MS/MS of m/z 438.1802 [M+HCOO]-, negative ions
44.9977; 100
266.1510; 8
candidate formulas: C11H30ClFN7O3P (-0.1 ppm), C20H28ClN3O3 (+0.2 ppm), C11H21F6N9 (-1.1 ppm), C21H23F4N3 (-2.1 ppm); 41 CHNOPSFCl formulas within 5 ppm
formula: C20H28ClN3O3
smiles: c1c(Cl)cccc1CC1(O)CCN(C(=O)NCC2CCN(C(C)=O)CC2)C1
instrument: Orbitrap ID-X
collision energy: 20% (normalized)
